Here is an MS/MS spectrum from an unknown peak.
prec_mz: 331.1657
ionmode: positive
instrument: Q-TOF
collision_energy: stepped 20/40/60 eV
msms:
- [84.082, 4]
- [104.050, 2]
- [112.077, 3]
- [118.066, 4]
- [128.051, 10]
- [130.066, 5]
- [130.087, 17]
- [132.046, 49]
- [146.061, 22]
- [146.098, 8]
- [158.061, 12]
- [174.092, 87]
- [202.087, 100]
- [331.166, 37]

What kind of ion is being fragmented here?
[M+H]+
Formula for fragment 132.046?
C8H6NO+
Neutral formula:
C18H22N2O4
Annotated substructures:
carboxylic acid, amide, lactam, benzene ring, pyrrolidine
Which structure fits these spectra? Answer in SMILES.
CC1(C(=O)O)CCN(C(=O)CCC2Cc3ccccc3NC2=O)C1
